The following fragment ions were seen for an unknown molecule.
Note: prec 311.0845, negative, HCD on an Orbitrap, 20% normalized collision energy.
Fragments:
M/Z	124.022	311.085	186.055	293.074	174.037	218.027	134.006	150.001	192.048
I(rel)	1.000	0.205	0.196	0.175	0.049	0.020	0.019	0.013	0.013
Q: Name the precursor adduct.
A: [M-H]-
Q: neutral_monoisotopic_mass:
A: 312.0932
Q: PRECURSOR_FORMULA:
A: C17H15N2O2S-
Q: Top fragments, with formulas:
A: 293.074 C17H13N2OS-, 186.055 C11H8NO2-, 174.037 C10H8NS-, 124.022 C6H6NS-
Q: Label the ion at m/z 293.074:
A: C17H13N2OS-
Q: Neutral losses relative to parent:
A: H2O (water) to 293.074
Q: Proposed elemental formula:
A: C17H16N2O2S
Q: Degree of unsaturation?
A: 11
Q: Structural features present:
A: amide, lactam, thioether, benzene ring
Q: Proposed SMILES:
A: O=C(CC1CSc2ccccc2NC1=O)Nc1ccccc1
